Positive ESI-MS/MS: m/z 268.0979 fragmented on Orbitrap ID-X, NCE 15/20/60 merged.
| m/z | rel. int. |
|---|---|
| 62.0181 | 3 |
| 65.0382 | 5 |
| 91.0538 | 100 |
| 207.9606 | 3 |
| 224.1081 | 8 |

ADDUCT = [M+H]+
CANDIDATE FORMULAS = C13H14FNO4 (-0.2 ppm), C9H19ClN3O2P (+1.1 ppm), C7H15FN5O3P (+3.6 ppm), C14H15F2NS (+4.9 ppm); 12 CHNOPSFCl formulas within 5 ppm
FORMULA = C13H14FNO4
FRAGMENTS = 224.1081 C12H15FNO2+; 91.0538 C7H7+
NEUTRAL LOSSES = CO2 (carbon dioxide) to 224.1081
SMILES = O=C(O)C1CC(F)CN1C(=O)OCc1ccccc1
